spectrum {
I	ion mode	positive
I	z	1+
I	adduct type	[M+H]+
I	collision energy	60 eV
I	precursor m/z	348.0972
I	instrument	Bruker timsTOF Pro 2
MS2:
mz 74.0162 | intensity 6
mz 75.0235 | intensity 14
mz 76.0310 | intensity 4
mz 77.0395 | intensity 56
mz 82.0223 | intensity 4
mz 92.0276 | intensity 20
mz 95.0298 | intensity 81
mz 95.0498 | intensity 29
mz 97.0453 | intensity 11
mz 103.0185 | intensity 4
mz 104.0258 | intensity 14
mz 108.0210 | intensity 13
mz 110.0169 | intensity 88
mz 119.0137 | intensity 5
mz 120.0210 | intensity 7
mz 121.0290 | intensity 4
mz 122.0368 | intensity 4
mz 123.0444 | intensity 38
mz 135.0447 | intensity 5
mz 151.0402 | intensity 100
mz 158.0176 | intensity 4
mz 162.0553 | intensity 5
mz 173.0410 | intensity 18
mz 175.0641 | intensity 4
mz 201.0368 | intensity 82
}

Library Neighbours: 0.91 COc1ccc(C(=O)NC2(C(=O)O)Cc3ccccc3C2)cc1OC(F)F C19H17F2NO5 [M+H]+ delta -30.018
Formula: C14H13F4N3O3
Smiles: COc1ccc(C(=O)Nc2cnn(CC(F)F)c2)cc1OC(F)F
